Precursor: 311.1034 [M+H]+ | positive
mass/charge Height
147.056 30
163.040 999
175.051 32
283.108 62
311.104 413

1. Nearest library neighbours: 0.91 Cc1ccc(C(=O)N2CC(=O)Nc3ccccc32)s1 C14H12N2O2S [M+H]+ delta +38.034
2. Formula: C17H14N2O4
3. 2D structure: O=C1CN(C(=O)c2cccc3c2OCCO3)c2ccccc2N1
4. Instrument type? Bruker timsTOF Pro 2
5. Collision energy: 20 eV
6. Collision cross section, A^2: 166.9
